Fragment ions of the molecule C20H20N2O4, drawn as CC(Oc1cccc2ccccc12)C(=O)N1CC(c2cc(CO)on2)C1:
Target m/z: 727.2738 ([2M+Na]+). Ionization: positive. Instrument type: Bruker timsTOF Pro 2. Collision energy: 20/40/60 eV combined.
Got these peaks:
• 177.064;8 <C7H10N2NaO2+>
• 375.132;100 <C20H20N2NaO4+>
